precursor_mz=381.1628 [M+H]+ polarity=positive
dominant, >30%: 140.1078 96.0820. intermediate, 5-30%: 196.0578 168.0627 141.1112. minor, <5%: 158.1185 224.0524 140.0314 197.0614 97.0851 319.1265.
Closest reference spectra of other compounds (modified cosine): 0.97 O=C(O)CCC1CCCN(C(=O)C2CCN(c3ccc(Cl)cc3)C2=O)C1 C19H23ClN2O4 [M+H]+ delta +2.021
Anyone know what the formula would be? C19H22F2N2O4
Assigned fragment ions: 196.0578 C10H8F2NO+; 168.0627 C9H8F2N+; 158.1185 C8H16NO2+; 140.1078 C8H14NO+; 96.0820 C6H10N+
Output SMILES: O=C(O)CCC1CCCN(C(=O)C2CCN(c3cc(F)cc(F)c3)C2=O)C1
Instrument: Bruker timsTOF Pro 2
Energy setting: 40 eV
CCS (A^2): 188.1
